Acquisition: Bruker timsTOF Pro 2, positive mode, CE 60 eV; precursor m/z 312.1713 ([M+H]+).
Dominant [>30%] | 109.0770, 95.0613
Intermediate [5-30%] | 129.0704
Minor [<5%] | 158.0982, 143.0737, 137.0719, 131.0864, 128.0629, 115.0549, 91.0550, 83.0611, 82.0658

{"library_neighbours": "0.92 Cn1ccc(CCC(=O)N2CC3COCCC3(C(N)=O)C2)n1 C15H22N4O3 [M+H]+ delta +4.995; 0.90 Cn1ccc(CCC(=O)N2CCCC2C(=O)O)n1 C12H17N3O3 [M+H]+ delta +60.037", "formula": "C18H21N3O2", "smiles": "Cn1ccc(CCC(=O)N2CCC3(C2)OCc2ccccc23)n1"}
